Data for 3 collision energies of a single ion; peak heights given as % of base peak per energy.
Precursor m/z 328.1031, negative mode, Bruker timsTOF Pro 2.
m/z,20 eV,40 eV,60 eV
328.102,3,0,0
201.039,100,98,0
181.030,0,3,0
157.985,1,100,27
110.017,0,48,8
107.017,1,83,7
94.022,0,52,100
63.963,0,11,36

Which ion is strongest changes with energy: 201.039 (C9H10FO2S-) at the low end, 94.022 (C6H3F-) at the high end.
- State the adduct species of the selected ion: [M-H]-
- Annotate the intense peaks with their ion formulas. 201.039 C9H10FO2S-; 157.985 C6H3FO2S-; 107.017 C3H7O2S-; 94.022 C6H3F-; 63.963 O2S-
- Assigned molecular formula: C15H20FNO4S
- What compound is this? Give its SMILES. CC(C)S(=O)(=O)c1ccc(F)c(C(=O)NC2CCCOC2)c1
- Annotated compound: 2-fluoro-N-(oxan-3-yl)-5-(propane-2-sulfonyl)benzamide
